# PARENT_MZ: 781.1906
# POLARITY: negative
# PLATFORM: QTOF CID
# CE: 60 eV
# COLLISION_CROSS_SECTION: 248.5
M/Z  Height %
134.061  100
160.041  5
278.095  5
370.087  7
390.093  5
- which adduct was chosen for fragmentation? [2M-H]-
- what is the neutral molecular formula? C18H18FN3O4S
- Key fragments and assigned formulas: 370.087 C18H16N3O4S-; 160.041 C9H6NO2-; 134.061 C8H8NO-
- Structure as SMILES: NC(=O)c1ccc(CC(=O)Nc2cc(N3CCCS3(=O)=O)ccc2F)cc1
